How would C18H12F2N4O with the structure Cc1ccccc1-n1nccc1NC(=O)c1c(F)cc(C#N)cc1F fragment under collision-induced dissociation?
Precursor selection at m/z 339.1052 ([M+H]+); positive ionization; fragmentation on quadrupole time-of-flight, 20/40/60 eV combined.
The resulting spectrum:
(339.1071; 100.0) <C18H13F2N4O+>
(166.0228; 7.8)
(166.0105; 57.2) <C8H2F2NO+>
(165.0267; 2.6) <C8H3F2N2+>
(157.0753; 2.7) <C10H9N2+>
(156.0689; 3.6)
(138.0155; 6.9) <C7H2F2N+>
(88.0188; 3.6)
CCS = 177.7
